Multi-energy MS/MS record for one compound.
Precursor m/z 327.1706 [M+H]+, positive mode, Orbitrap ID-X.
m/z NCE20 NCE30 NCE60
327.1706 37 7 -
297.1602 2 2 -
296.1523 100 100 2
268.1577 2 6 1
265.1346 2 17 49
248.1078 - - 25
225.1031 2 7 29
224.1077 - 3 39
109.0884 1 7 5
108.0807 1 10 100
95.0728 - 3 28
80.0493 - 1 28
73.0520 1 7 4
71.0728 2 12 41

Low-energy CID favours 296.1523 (C18H20N2O2+), whereas high-energy CID favours 108.0807 (C7H10N+).
1. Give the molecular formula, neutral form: C19H22N2O3
2. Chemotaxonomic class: Organoheterocyclic compounds > Indoles and derivatives
3. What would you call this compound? Humantenmine
4. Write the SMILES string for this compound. CCC1=NC2CC3(C(=O)N(OC)c4ccccc43)C3CC1C2CO3
5. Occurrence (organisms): Gelsemium elegans, Gelsemium sempervirens
